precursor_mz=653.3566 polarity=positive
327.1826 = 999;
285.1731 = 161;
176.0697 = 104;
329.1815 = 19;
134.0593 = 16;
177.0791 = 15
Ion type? [2M+H]+
Which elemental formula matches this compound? C18H22N4O2
Top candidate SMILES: CC(=O)Nc1cc(C(=O)N2CCC(c3cnn(C)c3)C2)ccc1C
Which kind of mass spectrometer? Bruker timsTOF Pro 2
Energy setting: 20/40/60 eV combined
CCS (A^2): 234.8
